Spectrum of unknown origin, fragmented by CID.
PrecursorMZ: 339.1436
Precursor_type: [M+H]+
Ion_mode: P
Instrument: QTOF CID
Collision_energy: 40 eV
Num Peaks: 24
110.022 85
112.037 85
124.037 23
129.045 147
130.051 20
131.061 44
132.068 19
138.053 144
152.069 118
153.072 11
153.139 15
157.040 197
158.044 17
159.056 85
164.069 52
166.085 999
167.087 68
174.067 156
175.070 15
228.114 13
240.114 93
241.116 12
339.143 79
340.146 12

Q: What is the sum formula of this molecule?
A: C16H17F3N4O
Q: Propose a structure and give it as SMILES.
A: O=C(NC1CCCN(CC(F)(F)F)C1)c1ccnc2ccncc12
Q: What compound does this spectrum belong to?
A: N-[1-(2,2,2-trifluoroethyl)piperidin-3-yl]-1,6-naphthyridine-4-carboxamide
